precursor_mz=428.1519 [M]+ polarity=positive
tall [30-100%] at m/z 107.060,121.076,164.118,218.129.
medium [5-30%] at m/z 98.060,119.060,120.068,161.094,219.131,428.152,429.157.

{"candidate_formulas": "C12H23F6N6O2P (0.0 ppm), C21H24N4O4S (+1.5 ppm), C18H22F2N4O6 (+4.0 ppm); 103 CHNOPSFCl formulas within 5 ppm", "formula": "C21H24N4O4S", "fragments": "218.129 C12H16N3O+; 164.118 C9H14N3+; 121.076 C7H9N2+; 119.060 C7H7N2+; 107.060 C6H7N2+", "instrument": "Orbitrap ID-X", "collision_energy": "NCE 30%"}
